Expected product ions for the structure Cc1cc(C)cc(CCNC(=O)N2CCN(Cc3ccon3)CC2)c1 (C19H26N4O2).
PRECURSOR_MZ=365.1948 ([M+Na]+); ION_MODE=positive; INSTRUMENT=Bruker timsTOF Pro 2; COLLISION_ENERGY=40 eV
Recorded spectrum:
peak 70.065 25, peak 84.068 4, peak 85.077 2, peak 97.075 2, peak 99.092 100, peak 100.090 2, peak 125.070 3, peak 133.099 6, peak 133.103 7, peak 176.100 4, peak 177.109 2, peak 274.191 7
CCS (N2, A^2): 172.9
